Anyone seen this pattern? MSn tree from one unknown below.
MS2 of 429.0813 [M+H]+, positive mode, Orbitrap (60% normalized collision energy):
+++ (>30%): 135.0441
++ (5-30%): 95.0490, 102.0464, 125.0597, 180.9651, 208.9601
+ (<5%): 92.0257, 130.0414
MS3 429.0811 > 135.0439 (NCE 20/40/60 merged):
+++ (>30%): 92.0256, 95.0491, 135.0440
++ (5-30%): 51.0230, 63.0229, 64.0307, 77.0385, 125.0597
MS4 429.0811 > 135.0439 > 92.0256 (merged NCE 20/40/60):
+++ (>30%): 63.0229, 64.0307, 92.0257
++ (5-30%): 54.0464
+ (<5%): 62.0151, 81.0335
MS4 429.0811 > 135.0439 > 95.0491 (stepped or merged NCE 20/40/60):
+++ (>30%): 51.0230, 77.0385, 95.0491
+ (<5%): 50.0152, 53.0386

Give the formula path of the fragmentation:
C21H22BrN2O3+ -(C13H15BrN2O)-> C8H7O2+ -(C2H3O)-> C6H4O+
C21H22BrN2O3+ -(C13H15BrN2O)-> C8H7O2+ -(C2O)-> C6H7O+
Question: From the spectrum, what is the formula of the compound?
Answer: C21H21BrN2O3
Question: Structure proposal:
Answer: COc1ccc(C(=O)N2CCN(C(=O)C=Cc3ccc(Br)cc3)CC2)cc1
